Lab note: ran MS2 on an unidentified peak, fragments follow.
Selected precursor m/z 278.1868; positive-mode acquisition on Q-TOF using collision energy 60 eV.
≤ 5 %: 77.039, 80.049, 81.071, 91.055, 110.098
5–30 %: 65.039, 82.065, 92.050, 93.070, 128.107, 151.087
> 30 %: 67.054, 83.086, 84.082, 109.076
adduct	[M+H]+
neutral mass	277.1790
precursor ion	C15H24N3O2+
fragments	109.076 C6H9N2+; 84.082 C5H10N+; 83.086 C6H11+
formula	C15H23N3O2
rdbe	6
groups	amide
smiles	C(=O)(NC1(c2noc(C)n2)CCCC1)C1CCCCC1
name	N-[1-(5-methyl-1,2,4-oxadiazol-3-yl)cyclopentyl]cyclohexanecarboxamide
